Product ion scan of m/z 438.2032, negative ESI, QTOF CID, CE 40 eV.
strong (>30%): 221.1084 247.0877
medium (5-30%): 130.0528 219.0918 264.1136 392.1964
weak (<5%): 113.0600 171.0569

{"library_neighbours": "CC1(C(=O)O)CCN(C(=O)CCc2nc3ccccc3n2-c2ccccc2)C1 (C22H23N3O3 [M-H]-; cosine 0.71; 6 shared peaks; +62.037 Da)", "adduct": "[M+HCOO]-", "formula": "C23H27N3O3", "precursor_ion": "C24H28N3O5-", "groups": "amide, alcohol, benzene ring, imidazole", "smiles": "C1COCCC1(CO)CNC(=O)CCc1nc2ccccc2n1-c1ccccc1"}
